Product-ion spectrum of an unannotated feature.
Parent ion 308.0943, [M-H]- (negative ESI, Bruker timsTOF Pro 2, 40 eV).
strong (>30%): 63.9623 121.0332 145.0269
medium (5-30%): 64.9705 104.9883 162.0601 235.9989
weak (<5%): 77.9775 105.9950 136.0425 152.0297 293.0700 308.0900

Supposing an [M-H]- ion, M works out to 308.0943 + 1.0073 = 309.1016 Da.
Within 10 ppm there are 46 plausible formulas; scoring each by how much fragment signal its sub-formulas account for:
C13H18F3NO2S +1.8 ppm, 98%
C11H15N7O2S +2.5 ppm, 100%
C10H19N3O6S +6.9 ppm, 99%
NOTE: C13H18F3NO2S and C11H15N7O2S tie on coverage -> reporting C13H18F3NO2S (+1.8 ppm, RDBE 4)
Interpreting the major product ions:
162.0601 C6H12NO2S-, loss of C7H5F3
145.0269 C7H4F3-, loss of C6H13NO2S
121.0332 C4H9O2S-, loss of C9H8F3N
104.9883 C2H3NO2S-, loss of C11H14F3
77.9775 CH2O2S-, loss of C12H15F3N
64.9705 HO2S-, loss of C13H16F3N
63.9623 O2S-, loss of C13H17F3N
Give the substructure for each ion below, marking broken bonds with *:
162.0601 *C(C)NS(=O)(=O)CCCC
145.0269 *c1cccc(C(F)(F)F)c1
121.0332 *S(=O)(=O)CCCC
77.9775 *CS(*)(=O)=O
Compound: CCCCS(=O)(=O)NC(C)c1cccc(C(F)(F)F)c1; Formula: C13H18F3NO2S
